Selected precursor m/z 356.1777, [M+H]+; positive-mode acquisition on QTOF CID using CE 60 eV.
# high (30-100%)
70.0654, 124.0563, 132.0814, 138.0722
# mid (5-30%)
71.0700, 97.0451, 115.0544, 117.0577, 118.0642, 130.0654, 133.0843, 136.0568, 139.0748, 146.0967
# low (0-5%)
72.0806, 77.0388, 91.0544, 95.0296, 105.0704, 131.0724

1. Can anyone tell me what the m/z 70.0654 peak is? C4H8N+
2. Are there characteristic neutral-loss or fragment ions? 91.0544 = benzyl/tropylium, 77.0388 = phenyl
3. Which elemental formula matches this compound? C20H22FN3O2
4. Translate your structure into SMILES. CC(C(=O)N1CCc2ccccc21)N(C)CC(=O)Nc1cccc(F)c1
